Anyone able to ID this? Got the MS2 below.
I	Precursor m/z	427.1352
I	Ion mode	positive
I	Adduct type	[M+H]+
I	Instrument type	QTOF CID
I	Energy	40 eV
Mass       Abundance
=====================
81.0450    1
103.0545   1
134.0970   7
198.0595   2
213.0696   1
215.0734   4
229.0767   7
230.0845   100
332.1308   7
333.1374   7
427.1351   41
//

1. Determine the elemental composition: C20H19FN6O2S
2. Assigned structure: CNS(=O)(=O)c1ccc(C(C)Nc2ccc3nnc(-c4ccc(F)cc4)n3n2)cc1
